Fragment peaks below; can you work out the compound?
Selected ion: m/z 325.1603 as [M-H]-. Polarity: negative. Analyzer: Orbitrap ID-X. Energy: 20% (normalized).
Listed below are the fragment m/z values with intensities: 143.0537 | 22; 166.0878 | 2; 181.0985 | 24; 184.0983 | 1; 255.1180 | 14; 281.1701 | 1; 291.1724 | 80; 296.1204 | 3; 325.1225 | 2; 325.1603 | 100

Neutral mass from [M-H]-: 325.1603 + 1.0073 = 326.1676 Da.
5 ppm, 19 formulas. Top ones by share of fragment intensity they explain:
C13H27FN2O4S +0.1 ppm, 71%
C9H26N8OS2 +1.5 ppm, 83%
C16H26N2O3S +3.6 ppm, 100%
For C16H26N2O3S, m/z 281.1701 corresponds to C15H25N2OS-; C9H26N8OS2 offers no such fragment.
The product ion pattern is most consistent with C16H26N2O3S (mass error +3.6 ppm, RDBE 5).
Main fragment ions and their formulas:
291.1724 C16H23N2O3-, loss of hydrogen sulfide (H2S)
255.1180 C12H19N2O2S-, loss of C4H6O
181.0985 C9H13N2O2-, loss of C7H12OS
143.0537 C7H11OS-, loss of C9H14N2O2
Best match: CCC1SC(CC)C(=O)N(CC(=O)NC2CCCCC2)C1=O [C16H26N2O3S]
